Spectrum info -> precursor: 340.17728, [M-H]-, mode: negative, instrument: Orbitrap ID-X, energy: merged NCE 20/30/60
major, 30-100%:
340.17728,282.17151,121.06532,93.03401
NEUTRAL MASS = 341.1852
FORMULA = C18H23N5O2
FRAGMENTS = 282.17151 C16H20N5-; 93.03401 C6H5O-
RDBE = 10
SMILES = CN(C)c1nc(N2CCCC2)ncc1NC(=O)COc1ccccc1
